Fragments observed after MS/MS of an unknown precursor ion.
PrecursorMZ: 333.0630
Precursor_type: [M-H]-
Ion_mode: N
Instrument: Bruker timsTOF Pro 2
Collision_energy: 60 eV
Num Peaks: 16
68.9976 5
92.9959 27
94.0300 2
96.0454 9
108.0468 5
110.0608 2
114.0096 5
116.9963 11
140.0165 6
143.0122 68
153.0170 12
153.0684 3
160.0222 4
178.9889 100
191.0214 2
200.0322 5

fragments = 178.9889 C7H3ClF3-, 143.0122 C7H2F3-, 96.0454 C5H6NO-
formula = C14H14ClF3N2O2
smiles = CC1(CNC(=O)c2ccc(Cl)c(C(F)(F)F)c2)CCC(=O)N1
name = 4-chloro-N-[(2-methyl-5-oxopyrrolidin-2-yl)methyl]-3-(trifluoromethyl)benzamide
